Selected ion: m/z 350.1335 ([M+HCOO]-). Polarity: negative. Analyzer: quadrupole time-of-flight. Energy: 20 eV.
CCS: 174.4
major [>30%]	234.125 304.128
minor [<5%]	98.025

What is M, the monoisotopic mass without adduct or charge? 305.1351
What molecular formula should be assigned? C13H18F3N3O2
Fragmentation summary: 304.128 C13H17F3N3O2-, 234.125 C12H16N3O2-
What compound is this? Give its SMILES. Cc1ncc(C(=O)NCC(C)(O)C(F)(F)F)c(C(C)C)n1
Which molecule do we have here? 2-methyl-4-(propan-2-yl)-N-(3,3,3-trifluoro-2-hydroxy-2-methylpropyl)pyrimidine-5-carboxamide
